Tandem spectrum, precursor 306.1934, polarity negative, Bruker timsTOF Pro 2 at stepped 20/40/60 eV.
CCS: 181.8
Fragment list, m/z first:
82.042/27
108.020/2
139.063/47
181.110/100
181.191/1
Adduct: [M-H]-
Neutral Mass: 307.2008
Precursor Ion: C15H24N5O2-
Fragments: 181.110 C8H13N4O-; 139.063 C5H7N4O-; 82.042 C3H4N3-
Formula: C15H25N5O2
Rdbe: 6
Groups: amide, urea, pyrazole
Smiles: CC(C)n1nccc1NC(=O)CNC(=O)NC1CCCCC1
